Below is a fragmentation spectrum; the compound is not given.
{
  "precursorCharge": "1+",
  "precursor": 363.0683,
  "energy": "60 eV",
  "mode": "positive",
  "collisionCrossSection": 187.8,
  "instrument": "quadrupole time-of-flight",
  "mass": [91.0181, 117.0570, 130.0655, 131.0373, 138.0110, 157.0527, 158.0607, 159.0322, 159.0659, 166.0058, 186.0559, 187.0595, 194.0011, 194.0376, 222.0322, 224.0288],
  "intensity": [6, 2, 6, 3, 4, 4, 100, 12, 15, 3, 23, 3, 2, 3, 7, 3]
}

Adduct [M+H]+ -> M = 363.0683 - 1.0073 = 362.0610 Da
152 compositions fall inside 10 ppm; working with C16H15ClN4O2S (+1.7 ppm; RDBE 11).
Main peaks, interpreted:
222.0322 C11H9ClNO2+, loss of C5H7N3S
186.0559 C11H8NO2+, loss of C5H8ClN3S
166.0058 C8H5ClNO+, loss of C8H11N3OS
158.0607 C10H8NO+, loss of C6H8ClN3OS
138.0110 C7H5ClN+, loss of C9H11N3O2S
130.0655 C9H8N+, loss of C7H8ClN3O2S
Structural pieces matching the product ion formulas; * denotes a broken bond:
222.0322 *C(=O)c1ccc(Cl)c(N2CCCC2=O)c1
186.0559 *C(=O)c1ccc(*)c(N2CCCC2=O)c1
158.0607 *c1ccc(*)c(N2CCCC2=O)c1
Our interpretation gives 4-chloro-N-(5-cyclopropyl-1,3,4-thiadiazol-2-yl)-3-(2-oxopyrrolidin-1-yl)benzamide (C16H15ClN4O2S): O=C(Nc1nnc(C2CC2)s1)c1ccc(Cl)c(N2CCCC2=O)c1
